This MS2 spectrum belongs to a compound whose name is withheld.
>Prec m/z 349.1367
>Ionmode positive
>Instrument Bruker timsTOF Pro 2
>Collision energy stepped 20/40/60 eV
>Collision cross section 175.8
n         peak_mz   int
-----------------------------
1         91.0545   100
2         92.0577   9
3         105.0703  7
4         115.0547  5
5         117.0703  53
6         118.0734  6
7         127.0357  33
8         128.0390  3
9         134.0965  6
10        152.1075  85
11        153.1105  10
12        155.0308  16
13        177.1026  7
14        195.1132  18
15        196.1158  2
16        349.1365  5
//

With [M+H]+ as the ion type, we get M = 349.1367 - 1.0073 = 348.1294.
Of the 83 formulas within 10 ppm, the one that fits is C18H18F2N2O3 (+2.5 ppm, RDBE 10).
Fragment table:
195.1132 C10H15N2O2+, loss of C8H4F2O
152.1075 C9H14NO+, loss of C9H5F2NO2
127.0357 C7H5F2+, loss of C11H14N2O3
117.0703 C9H9+, loss of C9H10F2N2O3
91.0545 C7H7+, loss of C11H12F2N2O3; benzyl/tropylium
Assigned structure O=C(NC(CO)Cc1ccccc1)NC1COc2cc(F)cc(F)c21; molecular formula C18H18F2N2O3.
